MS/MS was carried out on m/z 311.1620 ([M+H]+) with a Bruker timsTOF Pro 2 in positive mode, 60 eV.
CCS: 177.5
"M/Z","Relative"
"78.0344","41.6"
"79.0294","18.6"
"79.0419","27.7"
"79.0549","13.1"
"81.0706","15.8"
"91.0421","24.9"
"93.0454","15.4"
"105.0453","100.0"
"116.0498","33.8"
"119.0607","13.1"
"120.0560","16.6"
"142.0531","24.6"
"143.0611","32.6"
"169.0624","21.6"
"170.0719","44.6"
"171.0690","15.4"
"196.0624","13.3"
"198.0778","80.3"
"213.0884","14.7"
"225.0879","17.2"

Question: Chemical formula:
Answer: C16H18N6O
Question: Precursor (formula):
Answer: C16H19N6O+
Question: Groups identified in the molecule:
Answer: pyridine
Question: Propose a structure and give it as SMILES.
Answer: CC1COC(CNc2ccc3nnc(-c4cccnc4)n3n2)C1
